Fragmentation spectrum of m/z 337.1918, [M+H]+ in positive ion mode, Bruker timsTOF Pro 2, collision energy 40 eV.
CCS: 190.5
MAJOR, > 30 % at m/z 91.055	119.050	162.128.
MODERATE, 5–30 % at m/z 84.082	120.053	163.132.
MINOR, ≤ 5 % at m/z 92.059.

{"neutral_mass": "336.1838", "formula": "C21H24N2O2", "fragments": "162.128 C11H16N+, 119.050 C8H7O+, 91.055 C7H7+, 84.082 C5H10N+", "diagnostic_ions": "91.055 = benzyl/tropylium, 84.082 = tetrahydropyridinium (piperidine type)", "smiles": "Cc1ccccc1C(=O)NCC(=O)N1CCC(c2ccccc2)CC1"}
